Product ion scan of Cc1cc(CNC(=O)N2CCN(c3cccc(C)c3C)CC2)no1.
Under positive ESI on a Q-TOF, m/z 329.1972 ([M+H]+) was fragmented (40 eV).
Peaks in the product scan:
tall, above 30% of base peak: 148.113 [C10H14N+] / 191.155 [C12H19N2+] / 217.134 [C13H17N2O+] | medium, 5-30%: 96.045 [C5H6NO+] / 131.073 [C9H9N+] / 132.081 [C9H10N+] / 133.089 [C9H11N+] / 134.096 [C9H12N+] / 146.097 [C10H12N+] / 160.113 [C11H14N+] / 172.112 [C12H14N+] / 174.128 [C12H16N+] / 175.125 [C11H15N2+] / 188.132 [C12H16N2+] / 189.139 [C12H17N2+] / 202.111 [C12H14N2O+]
